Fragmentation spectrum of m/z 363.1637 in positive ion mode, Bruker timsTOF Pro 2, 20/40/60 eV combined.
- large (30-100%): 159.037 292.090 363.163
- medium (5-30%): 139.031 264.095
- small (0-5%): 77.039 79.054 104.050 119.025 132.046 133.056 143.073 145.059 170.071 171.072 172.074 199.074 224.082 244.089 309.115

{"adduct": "[M+H]+", "neutral_mass": "362.1554", "fragments": "309.115 C17H14FN4O+, 292.090 C14H12F2N3O2+, 264.095 C13H12F2N3O+, 244.089 C13H11FN3O+, 159.037 C6H5F2N2O+", "diagnostic_ions": "77.039 = phenyl", "formula": "C18H20F2N4O2", "smiles": "Cc1ccc(C(=O)NCC2CC2)cc1NC(=O)c1ccnn1CC(F)F"}
